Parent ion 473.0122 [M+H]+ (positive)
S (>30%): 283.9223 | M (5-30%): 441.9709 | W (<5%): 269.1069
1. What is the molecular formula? C19H14BrClN6O2
2. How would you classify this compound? Benzenoids > Benzene and substituted derivatives > Anilides
3. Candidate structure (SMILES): CNC(=O)c1cc(C#N)cc(C)c1NC(=O)c1cc(Br)nn1-c1ncccc1Cl
4. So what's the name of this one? Cyantraniliprole
5. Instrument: Orbitrap ID-X
6. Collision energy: 20% (normalized)
